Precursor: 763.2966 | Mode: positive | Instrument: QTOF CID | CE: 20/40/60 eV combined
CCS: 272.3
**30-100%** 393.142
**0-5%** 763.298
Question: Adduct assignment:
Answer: [2M+Na]+
Question: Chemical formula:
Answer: C20H22N2O5
Question: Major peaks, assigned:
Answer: 393.142 C20H22N2NaO5+
